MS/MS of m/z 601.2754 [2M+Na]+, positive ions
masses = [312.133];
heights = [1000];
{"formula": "C15H19N3O3", "rdbe": "8", "instrument": "Bruker timsTOF Pro 2", "collision_energy": "20 eV", "ccs": "250.8"}
